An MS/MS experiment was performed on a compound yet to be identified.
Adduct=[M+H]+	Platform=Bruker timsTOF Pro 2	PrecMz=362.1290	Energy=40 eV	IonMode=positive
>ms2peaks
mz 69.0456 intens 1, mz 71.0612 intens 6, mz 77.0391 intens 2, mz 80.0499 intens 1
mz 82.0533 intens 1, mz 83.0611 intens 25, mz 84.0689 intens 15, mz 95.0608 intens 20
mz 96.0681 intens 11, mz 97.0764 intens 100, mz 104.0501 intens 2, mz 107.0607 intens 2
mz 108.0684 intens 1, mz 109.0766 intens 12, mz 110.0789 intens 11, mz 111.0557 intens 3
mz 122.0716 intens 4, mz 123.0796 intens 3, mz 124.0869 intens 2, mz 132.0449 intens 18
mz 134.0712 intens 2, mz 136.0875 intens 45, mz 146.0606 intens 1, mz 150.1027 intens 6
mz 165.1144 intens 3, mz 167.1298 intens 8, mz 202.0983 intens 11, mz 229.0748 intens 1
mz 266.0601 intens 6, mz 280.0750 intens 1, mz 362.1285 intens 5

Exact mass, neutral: 361.1209
Q: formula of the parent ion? C16H20N5O3S+
Product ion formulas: 136.0875 C7H10N3+, 97.0764 C5H9N2+, 83.0611 C4H7N2+
m/z 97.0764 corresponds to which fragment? C5H9N2+
From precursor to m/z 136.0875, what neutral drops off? C9H10N2O3S
Composition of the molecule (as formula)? C16H19N5O3S
From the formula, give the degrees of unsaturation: 10
Does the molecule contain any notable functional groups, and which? secondary amine, sulfonamide, benzene ring, piperazine, imidazole
Compound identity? 3-({[2-(1-methyl-1H-imidazol-2-yl)piperazin-1-yl]sulfonyl}methyl)-1,2-benzoxazole
Annotated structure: Cn1ccnc1C1CNCCN1S(=O)(=O)Cc1noc2ccccc12
